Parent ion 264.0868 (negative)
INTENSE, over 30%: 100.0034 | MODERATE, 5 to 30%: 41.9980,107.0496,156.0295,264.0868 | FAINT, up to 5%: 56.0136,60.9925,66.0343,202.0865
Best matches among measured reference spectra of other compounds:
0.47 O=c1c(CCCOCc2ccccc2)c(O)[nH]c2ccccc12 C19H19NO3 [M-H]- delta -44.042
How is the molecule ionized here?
[M-H]-
Formula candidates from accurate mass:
C14H16FNOS (+1.6 ppm), C13H15NO5 (-3.6 ppm), C9H11F4N5 (-3.7 ppm); 7 CHNOPSFCl formulas within 5 ppm
Predicted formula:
C13H15NO5
What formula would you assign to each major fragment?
156.0295 C6H6NO4-; 107.0496 C7H7O-; 100.0034 C3H2NO3-; 41.9980 CNO-
functional_groups:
carboxylic acid, alcohol, carbamate, benzene ring, pyrrolidine
SMILES:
c1cccc(COC(=O)N2CCC(O)C2C(=O)O)c1
MS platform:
Orbitrap ID-X
Collision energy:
merged NCE 20/30/60
